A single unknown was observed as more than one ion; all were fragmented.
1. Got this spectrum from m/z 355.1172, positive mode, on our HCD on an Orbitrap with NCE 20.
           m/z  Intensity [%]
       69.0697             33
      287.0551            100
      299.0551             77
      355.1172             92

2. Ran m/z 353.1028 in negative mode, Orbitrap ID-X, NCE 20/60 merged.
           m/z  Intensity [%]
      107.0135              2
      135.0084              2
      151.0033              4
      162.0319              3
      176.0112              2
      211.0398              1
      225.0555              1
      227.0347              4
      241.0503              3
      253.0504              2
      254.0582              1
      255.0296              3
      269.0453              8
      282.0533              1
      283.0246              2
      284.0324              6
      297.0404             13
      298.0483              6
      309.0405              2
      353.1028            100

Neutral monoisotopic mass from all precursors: 354.1099 from 355.1172 as [M+H]+, 354.1101 from 353.1028 as [M-H]-.
1. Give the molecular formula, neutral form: C20H18O6
2. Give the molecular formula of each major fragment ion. from the [M+H]+ precursor, 299.0551 C16H11O6+; 287.0551 C15H11O6+; 69.0697 C5H9+
3. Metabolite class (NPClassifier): Shikimates and Phenylpropanoids; Isoflavonoids
4. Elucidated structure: CC(C)=CCc1cc(-c2coc3cc(O)cc(O)c3c2=O)cc(O)c1O
5. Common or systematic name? Glycyrrhisoflavone
6. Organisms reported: Glycyrrhiza uralensis, Glycyrrhiza inflata
